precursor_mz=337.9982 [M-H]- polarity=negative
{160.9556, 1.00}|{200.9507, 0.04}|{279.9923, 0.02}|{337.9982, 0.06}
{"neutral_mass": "339.0065", "formula": "C15H11Cl2NO4", "fragments": "200.9507 C8H3Cl2O2-; 160.9556 C6H3Cl2O-", "smiles": "O=C(COc1ccc(Cl)cc1Cl)Nc1ccc2c(c1)OCO2", "instrument": "Orbitrap ID-X", "collision_energy": "NCE 20%"}
